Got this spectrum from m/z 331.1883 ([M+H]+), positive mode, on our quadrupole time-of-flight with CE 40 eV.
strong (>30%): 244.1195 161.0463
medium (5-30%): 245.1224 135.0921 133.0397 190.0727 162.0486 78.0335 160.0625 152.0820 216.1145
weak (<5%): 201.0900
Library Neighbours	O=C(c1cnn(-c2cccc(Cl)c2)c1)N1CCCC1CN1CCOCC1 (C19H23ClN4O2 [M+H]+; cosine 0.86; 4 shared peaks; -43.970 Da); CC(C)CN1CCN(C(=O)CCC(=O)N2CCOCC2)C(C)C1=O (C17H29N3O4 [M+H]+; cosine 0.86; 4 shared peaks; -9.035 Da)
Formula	C16H22N6O2
Smiles	Cn1nnc2c(C(=O)N3CCCC3CN3CCOCC3)ccnc21
